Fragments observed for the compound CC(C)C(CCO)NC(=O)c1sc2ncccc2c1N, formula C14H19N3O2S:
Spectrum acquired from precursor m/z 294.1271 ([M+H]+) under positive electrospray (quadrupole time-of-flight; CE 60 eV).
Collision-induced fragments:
strong (>30%): 149.018 [C7H5N2S+] 122.007 105.045
medium (5-30%): 177.013 [C8H5N2OS+] 147.002 [C7H3N2S+] 124.022 78.034 [C5H4N+]
weak (<5%): 151.034 [C7H7N2S+] 134.007 [C7H4NS+] 103.030 94.996
